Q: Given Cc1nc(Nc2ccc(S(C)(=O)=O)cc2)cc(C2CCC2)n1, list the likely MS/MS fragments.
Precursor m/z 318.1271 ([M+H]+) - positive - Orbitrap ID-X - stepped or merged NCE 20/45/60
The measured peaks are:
Mass,Rel. Int. [%]
206.1174,5
211.1104,62
243.1003,3
290.0958,84
318.1269,100
